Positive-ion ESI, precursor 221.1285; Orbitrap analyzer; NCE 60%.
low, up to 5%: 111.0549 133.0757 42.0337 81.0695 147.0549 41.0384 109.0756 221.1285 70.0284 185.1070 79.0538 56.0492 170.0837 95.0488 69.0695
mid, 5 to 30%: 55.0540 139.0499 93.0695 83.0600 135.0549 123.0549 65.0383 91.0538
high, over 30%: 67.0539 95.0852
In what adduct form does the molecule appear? [M+H]+
Molecular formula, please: C12H16N2O2
Structure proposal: C1(c2nn(C)cc2C(=O)O)CC2CCC1C2
